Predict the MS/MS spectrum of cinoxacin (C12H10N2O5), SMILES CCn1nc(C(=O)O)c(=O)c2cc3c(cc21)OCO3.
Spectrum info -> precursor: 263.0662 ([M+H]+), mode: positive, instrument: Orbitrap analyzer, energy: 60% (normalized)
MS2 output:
105.045:16 131.024:17 133.029:16 134.024:28 161.035:100[C8H5N2O2+] 189.030:97[C9H5N2O3+] 207.040:86[C9H7N2O4+] 217.061:21[C11H9N2O3+]
